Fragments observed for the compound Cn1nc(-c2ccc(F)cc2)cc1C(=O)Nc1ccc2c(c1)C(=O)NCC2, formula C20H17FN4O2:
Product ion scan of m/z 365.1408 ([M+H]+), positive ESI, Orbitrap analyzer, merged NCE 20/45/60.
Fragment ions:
strong (>30%): 177.0825 [C10H10FN2+] 203.0619 [C11H8FN2O+] 365.1402 [C20H18FN4O2+]
medium (5-30%): 109.0449 [C7H6F+] 118.0652 [C8H8N+] 132.0445 [C8H6NO+] 134.0402 136.0559 146.0602 [C9H8NO+] 161.0712 [C9H9N2O+] 189.0662 [C10H9N2O2+]
weak (<5%): 42.0339 [C2H4N+] 104.0495 [C7H6N+] 135.0479 142.0528 [C9H6N2+] 150.0716 171.0557 [C10H7N2O+] 175.0670 [C10H8FN2+] 179.0819
